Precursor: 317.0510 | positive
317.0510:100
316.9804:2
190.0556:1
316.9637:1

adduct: [M+H]+
neutral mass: 316.0437
formula: C16H13ClN2OS
smiles: COc1ccccc1-n1c(-c2ccc(Cl)cc2)c[nH]c1=S
name: 5-(4-chlorophenyl)-1-(2-methoxyphenyl)-1H-imidazole-2-thiol
instrument: Orbitrap ID-X
collision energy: 20% (normalized)
